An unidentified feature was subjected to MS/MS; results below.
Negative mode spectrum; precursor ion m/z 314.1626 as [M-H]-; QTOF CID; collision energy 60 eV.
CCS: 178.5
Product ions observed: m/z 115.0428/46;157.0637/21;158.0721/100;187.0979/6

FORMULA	C16H21N5O2
NAME	4-methyl-N-[2-(3-phenyl-1H-1,2,4-triazol-5-yl)ethyl]morpholine-2-carboxamide
SMILES	c1ccccc1-c1n[nH]c(CCNC(=O)C2CN(C)CCO2)n1
